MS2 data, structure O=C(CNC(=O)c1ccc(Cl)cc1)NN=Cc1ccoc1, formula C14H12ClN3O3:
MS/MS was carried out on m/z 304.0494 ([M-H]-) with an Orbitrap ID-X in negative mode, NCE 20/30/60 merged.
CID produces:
above 30% of base peak: 194.0006 [C9H5ClNO2-] 211.0271 [C9H8ClN2O2-]
5-30%: 41.9980 [CNO-] 81.0452 [C4H5N2-] 99.0194 [C3H3N2O2-] 109.0401 [C5H5N2O-] 150.0107 168.0213 210.0192 304.0486 [C14H11ClN3O3-]
below 5%: 193.0165 [C9H6ClN2O-]
